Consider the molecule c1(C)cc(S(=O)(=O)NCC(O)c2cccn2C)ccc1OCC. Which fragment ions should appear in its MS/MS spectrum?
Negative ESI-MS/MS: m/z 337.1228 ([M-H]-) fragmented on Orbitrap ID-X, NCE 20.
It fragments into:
199.0430 (8, C9H11O3S-), 214.0537 (16, C9H12NO3S-), 230.0424 (7), 256.0644 (13, C11H14NO4S-), 337.1224 (100, C16H21N2O4S-)
